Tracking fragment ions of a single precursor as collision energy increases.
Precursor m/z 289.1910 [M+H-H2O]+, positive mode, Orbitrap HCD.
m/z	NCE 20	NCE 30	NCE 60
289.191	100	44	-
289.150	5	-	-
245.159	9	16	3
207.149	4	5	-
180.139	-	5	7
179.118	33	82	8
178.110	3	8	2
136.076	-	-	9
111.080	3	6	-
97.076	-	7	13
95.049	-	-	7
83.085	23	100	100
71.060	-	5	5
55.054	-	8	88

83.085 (C6H11+) becomes the base peak at high energy, while 289.191 (C17H25N2O2+) holds that role at low energy.
Formula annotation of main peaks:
179.118 C10H15N2O+, 97.076 C5H9N2+, 83.085 C6H11+, 55.054 C4H7+
Suggest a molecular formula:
C17H26N2O3
Putative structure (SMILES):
O=C(C1CCCCC1)N1CCN(CC(O)c2ccco2)CC1
